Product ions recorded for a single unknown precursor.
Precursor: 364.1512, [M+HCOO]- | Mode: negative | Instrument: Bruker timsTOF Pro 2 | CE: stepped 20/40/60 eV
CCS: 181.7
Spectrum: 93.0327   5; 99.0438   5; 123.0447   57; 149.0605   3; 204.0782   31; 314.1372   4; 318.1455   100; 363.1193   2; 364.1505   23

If [M+HCOO]- is correct, the neutral compound is 364.1512 - 44.9982 = 319.1530 Da.
Of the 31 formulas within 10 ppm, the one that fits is C16H21N3O4 (-0.7 ppm, RDBE 8).
Breaking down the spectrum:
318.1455 C16H20N3O4-, loss of formic acid from the adduct (CH2O2)
204.0782 C10H10N3O2-, loss of C7H12O4
123.0447 C7H7O2-, loss of C10H15N3O4
99.0438 C5H7O2-, loss of C12H15N3O4
93.0327 C6H5O-, loss of C11H17N3O5
Fragment-to-structure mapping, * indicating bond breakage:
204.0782 *n1cc(COc2cccc(CO)c2)nn1
123.0447 *Oc1cccc(CO)c1
99.0438 *C1(O)CCCOC1
93.0327 *Oc1cccc(*)c1
Taken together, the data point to OCc1cccc(OCc2cn(CC3(O)CCCOC3)nn2)c1 (C16H21N3O4).
